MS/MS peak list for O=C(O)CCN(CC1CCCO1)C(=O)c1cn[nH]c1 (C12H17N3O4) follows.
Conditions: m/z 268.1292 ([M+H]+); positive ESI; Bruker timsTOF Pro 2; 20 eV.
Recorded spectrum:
268.129 47 C12H18N3O4+
250.117 2
208.111 2 C10H14N3O2+
174.113 100 C8H16NO3+
156.103 3 C8H14NO2+
114.093 16 C6H12NO+
95.025 14 C4H3N2O+
90.056 2 C3H8NO2+
Collision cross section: 159.0
